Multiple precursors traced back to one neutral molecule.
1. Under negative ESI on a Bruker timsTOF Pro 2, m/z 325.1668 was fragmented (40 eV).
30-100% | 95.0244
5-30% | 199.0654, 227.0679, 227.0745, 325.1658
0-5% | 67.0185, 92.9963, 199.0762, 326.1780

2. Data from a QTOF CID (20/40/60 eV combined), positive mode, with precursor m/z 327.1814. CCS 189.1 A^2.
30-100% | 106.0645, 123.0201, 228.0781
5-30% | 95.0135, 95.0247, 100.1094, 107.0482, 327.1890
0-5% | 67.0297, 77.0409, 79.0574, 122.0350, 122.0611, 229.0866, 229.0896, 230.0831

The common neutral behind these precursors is 326.1741 from 325.1668 as [M-H]-; 326.1741 from 327.1814 as [M+H]+.
FORMULA: C18H22N4O2
FRAGMENTS: from the [M-H]- precursor, 227.0679 C12H9N3O2-; 95.0244 C4H3N2O-
NAME: N-{4-[(3-methylpiperidin-1-yl)methyl]phenyl}-6-oxo-1,6-dihydropyridazine-3-carboxamide
SMILES: c1cc(CN2CCCC(C)C2)ccc1NC(=O)c1ccc(=O)[nH]n1
